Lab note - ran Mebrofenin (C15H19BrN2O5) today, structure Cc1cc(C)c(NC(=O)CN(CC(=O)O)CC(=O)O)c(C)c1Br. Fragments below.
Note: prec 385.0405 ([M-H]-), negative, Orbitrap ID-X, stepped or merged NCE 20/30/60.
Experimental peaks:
m/z 78.9184 (I=1.00) <Br->
m/z 367.0281 (I=0.55) <C15H16BrN2O4->
m/z 297.0593 (I=0.40) <C13H18BrN2O->
m/z 307.0074 (I=0.40) <C13H12BrN2O2->
m/z 385.0388 (I=0.40) <C15H18BrN2O5->
m/z 341.0488 (I=0.16) <C14H18BrN2O3->
m/z 295.0436 (I=0.08) <C13H16BrN2O->
m/z 279.0489 (I=0.07) <C13H16BrN2->
m/z 212.0075 (I=0.06) <C9H11BrN->
m/z 100.0401 (I=0.05) <C4H6NO2->
m/z 281.0285 (I=0.04) <C12H14BrN2O->
m/z 65.9981 (I=0.03) <C3NO->
m/z 128.0350 (I=0.03) <C5H6NO3->
